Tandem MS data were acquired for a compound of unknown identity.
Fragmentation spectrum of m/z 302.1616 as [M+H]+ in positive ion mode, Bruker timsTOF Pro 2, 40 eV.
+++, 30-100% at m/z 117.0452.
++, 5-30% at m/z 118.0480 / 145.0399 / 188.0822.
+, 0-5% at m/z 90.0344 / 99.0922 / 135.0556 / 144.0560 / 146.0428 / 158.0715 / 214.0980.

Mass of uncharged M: 301.1539
The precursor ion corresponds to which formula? C15H20N5O2+
List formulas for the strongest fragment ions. 188.0822 C10H10N3O+, 145.0399 C8H5N2O+, 117.0452 C7H5N2+
The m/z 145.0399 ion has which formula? C8H5N2O+
Write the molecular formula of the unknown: C15H19N5O2
Rings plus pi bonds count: 9
Give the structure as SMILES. C1CN(C(=O)c2ccc3cc[nH]c3n2)CCN1CC(=O)NC
